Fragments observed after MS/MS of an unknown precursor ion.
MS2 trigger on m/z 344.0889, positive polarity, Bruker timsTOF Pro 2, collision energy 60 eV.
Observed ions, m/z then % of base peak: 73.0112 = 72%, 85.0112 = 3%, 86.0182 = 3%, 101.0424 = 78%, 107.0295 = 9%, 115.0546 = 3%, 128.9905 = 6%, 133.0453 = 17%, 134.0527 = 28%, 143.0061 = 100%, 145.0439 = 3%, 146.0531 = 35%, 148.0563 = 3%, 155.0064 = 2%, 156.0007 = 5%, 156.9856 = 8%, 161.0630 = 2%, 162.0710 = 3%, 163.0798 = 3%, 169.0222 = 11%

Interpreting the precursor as [M+H]+ gives M = 344.0889 - 1.0073, i.e. 343.0816 Da.
88 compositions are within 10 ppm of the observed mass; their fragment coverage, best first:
C16H19ClFNO2S +2.1 ppm, 100%
C15H19FNO3PS +2.6 ppm, 100%
C12H12F3N7S -3.1 ppm, 100%
C14H15F2N3O3S +4.1 ppm, 100%
C14H18FN3O2S2 -2.4 ppm, 97%
Fragment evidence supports C16H19ClFNO2S and C12H12F3N7S equally; accepted formula C16H19ClFNO2S at +2.1 ppm with RDBE 7.
Fragments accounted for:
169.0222 C9H7ClF+, loss of C7H13NO2S
156.9856 C7H3ClFO+, loss of C9H17NOS
146.0531 C10H7F+, loss of C6H13ClNO2S
143.0061 C7H5ClF+, loss of C9H15NO2S
134.0527 C9H7F+, loss of C7H13ClNO2S
133.0453 C9H6F+, loss of C7H14ClNO2S
107.0295 C7H4F+, loss of C9H16ClNO2S
101.0424 C5H9S+, loss of C11H11ClFNO2
73.0112 C3H5S+, loss of C13H15ClFNO2
The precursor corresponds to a C16H19ClFNO2S species with structure CSC1(C(=O)NC2CCOC2c2ccc(Cl)c(F)c2)CCC1.
